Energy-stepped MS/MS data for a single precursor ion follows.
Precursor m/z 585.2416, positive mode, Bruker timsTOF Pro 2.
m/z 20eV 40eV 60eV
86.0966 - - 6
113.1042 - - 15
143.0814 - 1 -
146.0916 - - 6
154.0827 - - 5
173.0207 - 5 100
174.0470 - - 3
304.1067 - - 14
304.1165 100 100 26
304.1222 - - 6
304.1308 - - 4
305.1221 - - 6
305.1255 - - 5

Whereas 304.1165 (C14H19NNaO5+) is the most intense fragment under gentle conditions, 173.0207 (C8H6NaO3+) prevails under harsh ones.
Q: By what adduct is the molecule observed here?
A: [2M+Na]+
Q: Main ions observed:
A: 304.1165 C14H19NNaO5+; 173.0207 C8H6NaO3+
Q: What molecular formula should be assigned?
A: C14H19NO5
Q: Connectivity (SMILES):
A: COc1cccc(C(=O)NCC2(O)CCOC2C)c1O
